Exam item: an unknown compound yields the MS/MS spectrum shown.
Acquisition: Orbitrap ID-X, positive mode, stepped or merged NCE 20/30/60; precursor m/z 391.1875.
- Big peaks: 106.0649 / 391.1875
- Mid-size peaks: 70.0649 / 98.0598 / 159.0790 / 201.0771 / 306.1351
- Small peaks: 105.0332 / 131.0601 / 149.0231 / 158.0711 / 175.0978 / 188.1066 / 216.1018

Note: [M+H]+ assumed; M = 391.1875 - 1.0073 = 390.1802 Da.
At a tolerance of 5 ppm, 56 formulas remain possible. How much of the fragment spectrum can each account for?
C21H22N6O2 -0.5 ppm, 98%
C12H24FN10O2P -0.8 ppm, 98%
C18H23FN6O3 -3.4 ppm, 91%
Coverage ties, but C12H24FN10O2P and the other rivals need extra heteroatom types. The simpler C21H22N6O2 is right (-0.5 ppm; RDBE 14).
Peak-by-peak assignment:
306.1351 C17H16N5O+, loss of C4H7NO
201.0771 C10H9N4O+, loss of C11H14N2O
175.0978 C9H11N4+, loss of C12H12N2O2
159.0790 C9H9N3+, loss of C12H14N3O2
158.0711 C9H8N3+, loss of C12H15N3O2
106.0649 C7H8N+, loss of C14H15N5O2
105.0332 C7H5O+, loss of C14H18N6O
98.0598 C5H8NO+, loss of C16H15N5O
70.0649 C4H8N+, loss of C17H15N5O2; pyrrolinium (proline/pyrrolidine immonium)
Substructure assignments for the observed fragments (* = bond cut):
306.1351 *Cc1ccc(NC(=O)NCc2ccc(-n3ccnc3)nc2)cc1
201.0771 *C(=O)NCc1ccc(-n2ccnc2)nc1
175.0978 *NCc1ccc(-n2ccnc2)nc1
159.0790 *Cc1ccc(-n2ccnc2)nc1
Pretty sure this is O=C(NCc1ccc(-n2ccnc2)nc1)Nc1ccc(CN2CCCC2=O)cc1 - formula checks out as C21H22N6O2.
